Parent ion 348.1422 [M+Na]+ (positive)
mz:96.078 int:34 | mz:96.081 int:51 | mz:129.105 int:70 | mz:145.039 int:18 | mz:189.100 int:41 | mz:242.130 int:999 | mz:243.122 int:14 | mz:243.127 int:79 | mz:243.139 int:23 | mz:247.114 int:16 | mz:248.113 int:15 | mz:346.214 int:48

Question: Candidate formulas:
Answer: C16H23NO6 (+1.4 ppm), C17H19N5O2 (-2.8 ppm), C10H24N5O5P (+4.5 ppm), C12H22F3N5S (-5.6 ppm), C15H24N3O3P (-7.8 ppm); 29 CHNOPSFCl formulas within 10 ppm
Question: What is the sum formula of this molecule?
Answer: C17H19N5O2
Question: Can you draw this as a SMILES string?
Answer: Cc1nc(CN2CCCC(NC(=O)c3cccc(C#N)c3)C2)no1
Question: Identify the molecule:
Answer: 3-cyano-N-{1-[(5-methyl-1,2,4-oxadiazol-3-yl)methyl]piperidin-3-yl}benzamide
Question: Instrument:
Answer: Bruker timsTOF Pro 2
Question: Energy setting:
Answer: 20 eV
Question: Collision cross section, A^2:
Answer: 190.7
